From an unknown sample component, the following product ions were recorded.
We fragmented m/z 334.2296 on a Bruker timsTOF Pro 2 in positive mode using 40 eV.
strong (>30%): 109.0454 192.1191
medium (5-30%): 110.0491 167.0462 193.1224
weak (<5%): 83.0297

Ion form [M+H]+; neutral M computed as 334.2296 - 1.0073 = 333.2223.
Within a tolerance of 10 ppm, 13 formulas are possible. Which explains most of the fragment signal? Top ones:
C16H29F2N3O2 -1.4 ppm, 92%
C19H28FN3O +2.0 ppm, 97%
C9H26F3N9O +3.2 ppm, 51%
Fragment-based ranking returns C19H28FN3O; error = +2.0 ppm, RDBE = 7.
Assigned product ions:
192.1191 C12H15FN+, loss of C7H14N2O
109.0454 C7H6F+, loss of C12H23N3O; fluorobenzyl
Structural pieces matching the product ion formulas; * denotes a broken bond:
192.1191 *C1CCCCN1Cc1ccc(F)cc1
109.0454 *Cc1ccc(F)cc1
Output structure CNCC1CCN(C(=O)C2CCCCN2Cc2ccc(F)cc2)C1, formula C19H28FN3O.
